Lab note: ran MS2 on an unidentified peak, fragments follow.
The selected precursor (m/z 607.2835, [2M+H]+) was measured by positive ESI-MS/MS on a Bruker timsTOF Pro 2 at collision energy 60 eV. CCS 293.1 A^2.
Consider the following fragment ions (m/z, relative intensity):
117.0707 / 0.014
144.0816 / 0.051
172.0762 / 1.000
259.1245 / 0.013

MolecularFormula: C16H18FN3O2
Substructures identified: amide, benzene ring, indole, pyrrolidine
What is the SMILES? Cc1cc(C)c2cc(C(=O)N3CC(F)CC3C(N)=O)[nH]c2c1
